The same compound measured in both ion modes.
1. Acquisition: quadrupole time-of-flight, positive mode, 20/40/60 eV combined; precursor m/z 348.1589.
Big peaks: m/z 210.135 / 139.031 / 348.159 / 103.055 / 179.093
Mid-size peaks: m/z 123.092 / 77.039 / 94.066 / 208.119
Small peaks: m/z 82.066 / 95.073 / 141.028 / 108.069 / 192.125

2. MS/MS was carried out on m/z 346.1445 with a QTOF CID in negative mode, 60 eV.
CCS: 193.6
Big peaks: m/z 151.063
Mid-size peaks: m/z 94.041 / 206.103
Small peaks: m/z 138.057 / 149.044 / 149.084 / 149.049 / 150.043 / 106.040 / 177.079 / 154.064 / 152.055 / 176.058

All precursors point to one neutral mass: 347.1516 from 348.1589 as [M+H]+; 347.1518 from 346.1445 as [M-H]-.
1. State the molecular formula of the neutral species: C17H22ClN5O
2. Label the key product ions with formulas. from the [M-H]- precursor, 206.103 C9H12N5O-, 151.063 C6H7N4O-, 149.084 C7H9N4-, 94.041 C4H4N3-
3. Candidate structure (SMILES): CNC(=O)c1nc(C2CCN(C(C)c3ccccc3Cl)CC2)n[nH]1
4. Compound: 3-{1-[1-(2-chlorophenyl)ethyl]piperidin-4-yl}-N-methyl-1H-1,2,4-triazole-5-carboxamide
